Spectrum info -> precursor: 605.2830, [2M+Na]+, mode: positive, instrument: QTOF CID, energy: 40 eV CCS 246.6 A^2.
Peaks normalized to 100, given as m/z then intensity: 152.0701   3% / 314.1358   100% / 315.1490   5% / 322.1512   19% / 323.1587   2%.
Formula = C16H21NO4
Smiles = Cc1ccccc1C(CC(=O)O)NC(=O)C1CCOCC1
Name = 3-(2-methylphenyl)-3-[(oxan-4-yl)formamido]propanoic acid
